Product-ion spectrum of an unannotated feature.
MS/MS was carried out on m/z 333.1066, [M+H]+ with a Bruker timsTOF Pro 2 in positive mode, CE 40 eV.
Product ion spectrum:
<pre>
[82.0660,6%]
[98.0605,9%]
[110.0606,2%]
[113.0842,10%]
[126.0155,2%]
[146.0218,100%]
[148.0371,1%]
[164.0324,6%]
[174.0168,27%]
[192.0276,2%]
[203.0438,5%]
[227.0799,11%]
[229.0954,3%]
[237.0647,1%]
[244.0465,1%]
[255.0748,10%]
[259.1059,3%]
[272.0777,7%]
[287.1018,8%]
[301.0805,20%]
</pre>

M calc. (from [M+H]+): 333.1066 - 1.0073 = 332.0993 Da
The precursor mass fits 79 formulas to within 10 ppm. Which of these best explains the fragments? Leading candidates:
C14H15F3N2O4 +2.8 ppm, 99%
C12H12N8O4 +3.5 ppm, 99%
C16H16N2O6 -4.6 ppm, 99%
C12H12F4N6O -4.7 ppm, 100%
On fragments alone C14H15F3N2O4 and C12H12F4N6O are a draw. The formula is C14H15F3N2O4 (+2.8 ppm, RDBE 7).
Consistent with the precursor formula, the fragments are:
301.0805 C13H12F3N2O3+, loss of methanol (CH4O)
255.0748 C12H10F3N2O+, loss of C2H6O3
227.0799 C11H10F3N2+, loss of C3H6O4
174.0168 C7H3F3NO+, loss of C7H13NO3
146.0218 C6H3F3N+, loss of C8H13NO4
113.0842 C6H11NO+, loss of C8H5F3NO3
98.0605 C5H8NO+, loss of C9H8F3NO3
Give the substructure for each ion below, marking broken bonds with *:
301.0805 *CC1(C(=O)O)CCCN1C(=O)c1ccc(C(F)(F)F)cn1
255.0748 *CC1(*)CCCN1C(=O)c1ccc(C(F)(F)F)cn1
174.0168 *C(=O)c1ccc(C(F)(F)F)cn1
146.0218 *c1ccc(C(F)(F)F)cn1
Structure: C1CN(C(=O)c2ccc(C(F)(F)F)cn2)C(COC)(C(=O)O)C1 (C14H15F3N2O4).
